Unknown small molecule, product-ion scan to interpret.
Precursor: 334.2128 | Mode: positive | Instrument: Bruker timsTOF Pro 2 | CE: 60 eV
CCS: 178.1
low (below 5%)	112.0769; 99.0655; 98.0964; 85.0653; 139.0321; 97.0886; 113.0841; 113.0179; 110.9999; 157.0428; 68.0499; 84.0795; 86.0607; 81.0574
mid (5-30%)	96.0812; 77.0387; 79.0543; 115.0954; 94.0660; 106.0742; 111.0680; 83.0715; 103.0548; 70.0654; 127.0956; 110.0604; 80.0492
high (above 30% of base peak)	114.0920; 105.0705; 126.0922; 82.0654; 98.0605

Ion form [M+H]+; neutral M computed as 334.2128 - 1.0073 = 333.2055.
16 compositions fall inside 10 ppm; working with C18H27N3O3 (+0.8 ppm; RDBE 7).
Fragment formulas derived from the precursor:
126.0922 C7H12NO+, loss of C11H16N2O2
114.0920 C6H12NO+, loss of C12H16N2O2
105.0705 C8H9+, loss of C10H19N3O3
98.0605 C5H8NO+, loss of C13H20N2O2
96.0812 C6H10N+, loss of C12H18N2O3
94.0660 C6H8N+, loss of C12H20N2O3
82.0654 C5H8N+, loss of C13H20N2O3
79.0543 C6H7+, loss of C12H21N3O3
77.0387 C6H5+, loss of C12H23N3O3; phenyl
Proposed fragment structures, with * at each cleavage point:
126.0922 *CN1CCCC1(*)COC
114.0920 *N1CCCC1(*)COC
105.0705 *Cc1ccccc1C
79.0543 *c1ccccc1*
Conclusion: 2-(methoxymethyl)-1-({methyl[(2-methylphenyl)methyl]carbamoyl}methyl)pyrrolidine-2-carboxamide, C18H27N3O3, Cc1ccccc1CN(C)C(=O)CN1CCCC1(COC)C(N)=O.
